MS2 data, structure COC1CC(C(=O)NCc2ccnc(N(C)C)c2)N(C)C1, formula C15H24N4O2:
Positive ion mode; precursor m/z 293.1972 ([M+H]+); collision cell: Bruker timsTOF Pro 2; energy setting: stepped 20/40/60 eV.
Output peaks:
80.051;3 82.066;50 84.082;2 106.053;3 107.061;4 112.076;5 114.092;79 121.077;3 122.084;4 123.092;8 135.087;7 136.100;5 148.087;3 150.103;30 180.114;6 293.198;100
CCS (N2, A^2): 171.7
